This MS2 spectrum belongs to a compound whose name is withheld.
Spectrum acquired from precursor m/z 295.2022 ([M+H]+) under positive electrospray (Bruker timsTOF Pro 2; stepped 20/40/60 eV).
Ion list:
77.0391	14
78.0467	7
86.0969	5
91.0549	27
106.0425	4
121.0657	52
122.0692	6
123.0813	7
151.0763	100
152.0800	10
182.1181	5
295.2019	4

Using [M+H]+, the arithmetic 295.2022 - 1.0073 gives 294.1949 Da for M.
Candidates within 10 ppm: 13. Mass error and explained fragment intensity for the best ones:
C9H26N8OS -0.4 ppm, 47%
C16H26N2O3 +2.0 ppm, 96%
C11H27ClN6O +4.9 ppm, 48%
C14H23FN6 -6.5 ppm, 52%
No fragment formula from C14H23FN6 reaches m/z 151.0763, yet C16H26N2O3 explains it as C9H11O2+.
Top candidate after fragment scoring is C16H26N2O3 at +2.0 ppm with RDBE 5.
MS2 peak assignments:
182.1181 C10H16NO2+, loss of C6H11NO
151.0763 C9H11O2+, loss of C7H16N2O
123.0813 C8H11O+, loss of C8H16N2O2
121.0657 C8H9O+, loss of C8H18N2O2
106.0425 C7H6O+, loss of C9H21N2O2
91.0549 C7H7+, loss of C9H20N2O3; benzyl/tropylium
86.0969 C5H12N+, loss of C11H15NO3
78.0467 C6H6+, loss of C10H21N2O3
77.0391 C6H5+, loss of C10H22N2O3; phenyl
This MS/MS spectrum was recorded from COc1ccc(OC)c(CN(C)C(=O)C(N)C(C)(C)C)c1, which has the formula C16H26N2O3.
